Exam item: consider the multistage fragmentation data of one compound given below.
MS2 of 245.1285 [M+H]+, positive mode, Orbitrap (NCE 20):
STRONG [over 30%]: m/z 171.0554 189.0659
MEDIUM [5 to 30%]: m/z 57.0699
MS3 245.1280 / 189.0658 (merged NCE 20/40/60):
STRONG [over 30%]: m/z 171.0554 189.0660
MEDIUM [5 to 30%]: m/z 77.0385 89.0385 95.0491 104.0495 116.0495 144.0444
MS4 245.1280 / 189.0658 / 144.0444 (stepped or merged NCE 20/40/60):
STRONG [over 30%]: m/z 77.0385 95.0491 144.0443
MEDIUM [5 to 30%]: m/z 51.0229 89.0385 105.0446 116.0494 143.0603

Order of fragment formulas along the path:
C14H17N2O2+, minus C4H8 gives C10H9N2O2+, minus CH3NO gives C9H6NO+
{"formula": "C14H16N2O2", "smiles": "CC(C)(C)n1ncc(C(=O)O)c1-c1ccccc1", "name": "1-tert-butyl-5-phenyl-1H-pyrazole-4-carboxylic acid"}
